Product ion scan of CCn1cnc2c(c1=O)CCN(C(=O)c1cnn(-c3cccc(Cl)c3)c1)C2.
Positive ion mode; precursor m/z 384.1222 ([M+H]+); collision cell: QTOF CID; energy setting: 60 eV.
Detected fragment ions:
205.0171:100[C10H6ClN2O+] 150.0114:24 142.0535:14 111.0004:12[C6H4Cl+] 138.0113:11 178.0064:9 177.0223:9[C9H6ClN2+] 123.0004:6 149.0160:6 163.0070:4 141.0455:4[C9H5N2+] 179.0035:4 162.0114:3[C9H5ClN+] 114.0347:3 170.0483:3 123.0565:3
CCS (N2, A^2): 199.9
